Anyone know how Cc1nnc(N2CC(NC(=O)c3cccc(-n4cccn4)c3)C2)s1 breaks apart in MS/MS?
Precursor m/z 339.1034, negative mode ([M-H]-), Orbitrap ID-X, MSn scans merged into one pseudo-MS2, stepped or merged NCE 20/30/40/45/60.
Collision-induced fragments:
HIGH (> 30 %): [57.9755 67.0301 [C3H3N2-] 99.0021 [C3H3N2S-] 116.0506 [C8H6N-] 143.0613 [C9H7N2-] 212.0826 [C12H10N3O-] 339.1031 [C16H15N6OS-]]
MID (5–30 %): [114.0130 [C3H4N3S-]]
